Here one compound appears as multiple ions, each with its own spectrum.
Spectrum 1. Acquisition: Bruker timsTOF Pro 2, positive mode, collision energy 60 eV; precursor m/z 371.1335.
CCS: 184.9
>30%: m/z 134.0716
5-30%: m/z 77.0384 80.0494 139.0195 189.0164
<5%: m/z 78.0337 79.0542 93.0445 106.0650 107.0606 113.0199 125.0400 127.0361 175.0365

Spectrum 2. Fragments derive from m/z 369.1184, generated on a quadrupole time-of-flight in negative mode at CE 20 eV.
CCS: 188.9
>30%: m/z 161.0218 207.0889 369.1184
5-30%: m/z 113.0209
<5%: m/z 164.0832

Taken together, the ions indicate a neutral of 370.1262 from 371.1335 as [M+H]+, 370.1257 from 369.1184 as [M-H]-.
Question: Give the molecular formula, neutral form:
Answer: C16H17F3N4O3
Question: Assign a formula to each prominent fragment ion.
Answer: from the [M-H]- precursor, 207.0889 C9H11N4O2-; 164.0832 C8H10N3O-; 161.0218 C7H4F3O-; 113.0209 C6H3F2-
Question: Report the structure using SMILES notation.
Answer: O(c1ccc(F)c(C(=O)NC2CCc3nc(COC)nn3C2)c1)C(F)F
